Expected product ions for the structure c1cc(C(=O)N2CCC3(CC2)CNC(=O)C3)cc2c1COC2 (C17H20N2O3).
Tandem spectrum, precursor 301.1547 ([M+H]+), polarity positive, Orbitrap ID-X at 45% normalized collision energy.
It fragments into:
 Product m/z    Intensity
      91.054            5
     109.065            5
     119.049           42
     139.086            3
     147.044          100
     181.097            4
     301.155            8
